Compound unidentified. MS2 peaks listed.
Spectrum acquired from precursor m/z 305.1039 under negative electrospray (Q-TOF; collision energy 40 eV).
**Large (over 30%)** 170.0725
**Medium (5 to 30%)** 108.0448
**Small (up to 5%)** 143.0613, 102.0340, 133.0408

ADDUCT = [M-H]-
FRAGMENTS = 170.0725 C10H8N3-, 108.0448 C6H6NO-
FORMULA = C17H14N4O2
RDBE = 13
GROUPS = amide; pyridine
SMILES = Cc1cc(=O)c(C(=O)Nc2ccc(-c3ccccn3)cn2)c[nH]1
